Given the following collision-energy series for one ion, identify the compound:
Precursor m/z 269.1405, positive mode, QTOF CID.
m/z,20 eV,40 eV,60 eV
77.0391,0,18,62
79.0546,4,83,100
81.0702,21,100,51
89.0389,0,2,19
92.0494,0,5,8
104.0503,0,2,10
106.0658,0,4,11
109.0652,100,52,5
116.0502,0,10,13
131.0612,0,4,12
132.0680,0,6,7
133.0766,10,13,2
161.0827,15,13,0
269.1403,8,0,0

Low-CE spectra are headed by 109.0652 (C7H9O+); high-CE spectra are headed by 79.0546 (C6H7+).
Question: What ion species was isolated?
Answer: [M+H]+
Question: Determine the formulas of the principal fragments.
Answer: 161.0827 C8H9N4+, 116.0502 C8H6N+, 109.0652 C7H9O+, 106.0658 C7H8N+, 104.0503 C7H6N+, 89.0389 C7H5+, 81.0702 C6H9+, 79.0546 C6H7+
Question: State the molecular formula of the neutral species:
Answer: C15H16N4O
Question: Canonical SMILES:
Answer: c1cccc(NC(=O)C2C3CCCC32)c1-n1ccnn1
Question: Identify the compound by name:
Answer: N-[2-(1H-1,2,3-triazol-1-yl)phenyl]bicyclo[3.1.0]hexane-6-carboxamide
